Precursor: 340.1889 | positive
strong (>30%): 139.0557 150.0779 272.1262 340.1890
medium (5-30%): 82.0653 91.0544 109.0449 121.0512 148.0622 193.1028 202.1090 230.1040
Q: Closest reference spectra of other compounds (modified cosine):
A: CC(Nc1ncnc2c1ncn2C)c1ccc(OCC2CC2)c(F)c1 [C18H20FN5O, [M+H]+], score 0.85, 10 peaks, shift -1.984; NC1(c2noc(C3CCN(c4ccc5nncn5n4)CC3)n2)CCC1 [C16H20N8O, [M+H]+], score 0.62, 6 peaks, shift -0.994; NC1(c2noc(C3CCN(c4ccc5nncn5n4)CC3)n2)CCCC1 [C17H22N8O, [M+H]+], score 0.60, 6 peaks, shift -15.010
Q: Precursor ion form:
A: [M+H]+
Q: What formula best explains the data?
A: C17H21N7O
Q: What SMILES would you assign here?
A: c1cc(N2CCC(c3nc(C4CCCC4)no3)CC2)nn2cnnc12
Q: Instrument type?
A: Bruker timsTOF Pro 2
Q: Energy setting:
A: stepped 20/40/60 eV
Q: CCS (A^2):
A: 187.1
